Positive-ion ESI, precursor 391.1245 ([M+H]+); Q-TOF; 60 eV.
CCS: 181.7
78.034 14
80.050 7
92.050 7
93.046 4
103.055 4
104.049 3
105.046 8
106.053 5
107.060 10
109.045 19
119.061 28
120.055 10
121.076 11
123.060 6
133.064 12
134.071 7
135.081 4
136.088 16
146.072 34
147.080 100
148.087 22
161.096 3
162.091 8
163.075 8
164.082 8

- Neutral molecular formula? C18H19FN4O3S
- Total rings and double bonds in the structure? 11
- Enter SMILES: Cc1nn(C)c2ncc(S(=O)(=O)N3CCOCC3c3cccc(F)c3)cc12
